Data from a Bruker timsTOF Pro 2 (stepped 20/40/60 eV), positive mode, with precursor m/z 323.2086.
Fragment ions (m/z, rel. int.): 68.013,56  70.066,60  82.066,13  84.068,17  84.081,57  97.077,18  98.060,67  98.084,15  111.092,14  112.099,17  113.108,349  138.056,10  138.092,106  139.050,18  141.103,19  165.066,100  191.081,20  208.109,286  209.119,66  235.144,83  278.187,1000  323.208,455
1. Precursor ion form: [M+H]+
2. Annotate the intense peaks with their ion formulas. 278.187 C15H24N3O2+, 208.109 C10H14N3O2+, 113.108 C6H13N2+
3. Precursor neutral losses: CH3NO (formamide (or NH3 + CO)) to 278.187
4. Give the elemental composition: C16H26N4O3
5. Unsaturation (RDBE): 6
6. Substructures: amide, tertiary amine, piperazine
7. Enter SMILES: CCC(CC)c1cc(C(=O)N2CCN(C(C)C(N)=O)CC2)on1
